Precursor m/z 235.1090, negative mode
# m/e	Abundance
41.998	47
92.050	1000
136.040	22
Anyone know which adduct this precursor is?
[M-H]-
Which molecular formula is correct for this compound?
C12H16N2O3
Major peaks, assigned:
92.050 C6H6N-; 41.998 CNO-
Substance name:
3-[(tert-butylcarbamoyl)amino]benzoic acid
Which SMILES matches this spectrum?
c1cc(NC(=O)NC(C)(C)C)cc(C(=O)O)c1
Instrument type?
Orbitrap ID-X
CE:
60% (normalized)
